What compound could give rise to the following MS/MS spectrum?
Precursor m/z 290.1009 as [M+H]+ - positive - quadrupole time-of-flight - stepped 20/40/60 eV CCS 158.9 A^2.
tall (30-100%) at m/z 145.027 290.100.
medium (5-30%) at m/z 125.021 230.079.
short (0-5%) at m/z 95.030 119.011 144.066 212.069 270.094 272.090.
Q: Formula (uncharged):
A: C13H14F3NO3
Q: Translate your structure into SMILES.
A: c1c(CN2CC(O)CC2C(=O)OC)cc(F)c(F)c1F
Q: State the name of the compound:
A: methyl 4-hydroxy-1-[(3,4,5-trifluorophenyl)methyl]pyrrolidine-2-carboxylate
